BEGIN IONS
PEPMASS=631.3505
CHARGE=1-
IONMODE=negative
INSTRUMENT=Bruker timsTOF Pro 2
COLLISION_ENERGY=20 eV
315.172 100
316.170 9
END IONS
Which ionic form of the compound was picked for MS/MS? [2M-H]-. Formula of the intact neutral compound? C18H24N2O3. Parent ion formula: C36H47N4O6-.
